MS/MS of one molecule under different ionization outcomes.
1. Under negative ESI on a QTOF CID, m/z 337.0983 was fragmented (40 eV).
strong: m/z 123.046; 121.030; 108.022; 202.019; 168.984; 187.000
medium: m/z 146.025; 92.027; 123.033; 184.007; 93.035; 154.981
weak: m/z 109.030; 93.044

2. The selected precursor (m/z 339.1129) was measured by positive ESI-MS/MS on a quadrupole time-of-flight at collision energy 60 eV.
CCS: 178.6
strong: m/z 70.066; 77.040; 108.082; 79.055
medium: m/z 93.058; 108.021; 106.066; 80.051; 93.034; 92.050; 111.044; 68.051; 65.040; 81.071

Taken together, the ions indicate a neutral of 338.1056 from 337.0983 as [M-H]-; 338.1056 from 339.1129 as [M+H]+.
{"formula": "C14H18N4O4S", "fragments": "from the [M+H]+ precursor, 111.044 C6H7O2+, 93.034 C6H5O+, 79.055 C6H7+, 77.040 C6H5+, 65.040 C5H5+", "smiles": "COc1cccc(O)c1S(=O)(=O)NCc1cn(C2CCC2)nn1"}
